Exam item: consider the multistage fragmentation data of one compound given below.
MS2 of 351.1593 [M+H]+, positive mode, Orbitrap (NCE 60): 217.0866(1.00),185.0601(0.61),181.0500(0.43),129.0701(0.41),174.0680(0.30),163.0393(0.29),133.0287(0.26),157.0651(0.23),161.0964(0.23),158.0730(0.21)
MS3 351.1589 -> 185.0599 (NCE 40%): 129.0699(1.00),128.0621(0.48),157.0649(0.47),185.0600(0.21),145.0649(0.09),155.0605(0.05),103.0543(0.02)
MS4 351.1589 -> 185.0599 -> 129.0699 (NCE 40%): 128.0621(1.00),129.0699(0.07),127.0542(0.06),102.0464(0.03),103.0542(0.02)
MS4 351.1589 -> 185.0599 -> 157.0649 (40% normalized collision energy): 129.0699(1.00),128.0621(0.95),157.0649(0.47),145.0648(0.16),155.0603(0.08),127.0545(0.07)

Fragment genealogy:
C22H23O4+ -(C10H14O2)-> C12H9O2+ -(C2O2)-> C10H9+
C22H23O4+ -(C10H14O2)-> C12H9O2+ -(CO)-> C11H9O+
FORMULA	C22H22O4
NAME	Millepachine
SMILES	COc1ccc(C=CC(=O)c2ccc(OC)c3c2OC(C)(C)C=C3)cc1
